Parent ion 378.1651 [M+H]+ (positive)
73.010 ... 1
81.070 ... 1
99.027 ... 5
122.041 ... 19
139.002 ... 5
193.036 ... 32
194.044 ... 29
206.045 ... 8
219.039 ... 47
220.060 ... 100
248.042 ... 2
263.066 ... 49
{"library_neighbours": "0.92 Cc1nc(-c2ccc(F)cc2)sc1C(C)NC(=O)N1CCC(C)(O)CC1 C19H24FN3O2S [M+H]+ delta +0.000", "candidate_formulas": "C10H27N5O8S (-0.6 ppm), C19H24FN3O2S (+1.3 ppm), C16H23ClF3N5 (-4.2 ppm), C17H23F4N3S (+7.8 ppm), C15H20FN9S (+8.4 ppm); 93 CHNOPSFCl formulas within 10 ppm", "formula": "C19H24FN3O2S", "precursor_ion": "C19H25FN3O2S+", "fragments": "263.066 C13H12FN2OS+; 220.060 C12H11FNS+; 219.039 C11H8FN2S+; 206.045 C11H9FNS+; 194.044 C10H9FNS+; 193.036 C10H8FNS+", "rdbe": "9", "groups": "alcohol; urea; benzene ring; piperidine; thiazole; aryl fluoride", "smiles": "Fc1ccc(-c2nc(C)c(C(C)NC(=O)N3CCC(CO)CC3)s2)cc1", "name": "N-{1-[2-(4-fluorophenyl)-4-methyl-1,3-thiazol-5-yl]ethyl}-4-(hydroxymethyl)piperidine-1-carboxamide", "instrument": "Bruker timsTOF Pro 2", "collision_energy": "60 eV", "ccs": "195.8"}
